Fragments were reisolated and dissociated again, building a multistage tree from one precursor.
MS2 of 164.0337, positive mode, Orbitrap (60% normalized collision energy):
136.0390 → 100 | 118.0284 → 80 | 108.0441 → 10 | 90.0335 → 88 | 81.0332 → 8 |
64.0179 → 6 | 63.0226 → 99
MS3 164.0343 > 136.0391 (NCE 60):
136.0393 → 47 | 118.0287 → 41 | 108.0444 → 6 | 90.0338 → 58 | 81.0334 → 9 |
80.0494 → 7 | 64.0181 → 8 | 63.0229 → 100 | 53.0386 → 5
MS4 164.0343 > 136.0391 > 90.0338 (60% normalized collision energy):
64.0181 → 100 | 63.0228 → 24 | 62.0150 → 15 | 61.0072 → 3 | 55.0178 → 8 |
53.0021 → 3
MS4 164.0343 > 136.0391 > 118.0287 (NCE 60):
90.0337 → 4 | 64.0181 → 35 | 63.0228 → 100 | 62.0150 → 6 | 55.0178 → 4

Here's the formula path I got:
C8H6NO3+ -(CO)-> C7H6NO2+ -(CH2O2)-> C6H4N+
C8H6NO3+ -(CO)-> C7H6NO2+ -(H2O)-> C7H4NO+
{"adduct": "[M+H]+", "formula": "C8H5NO3", "smiles": "O=C(O)c1nccc2occc12"}
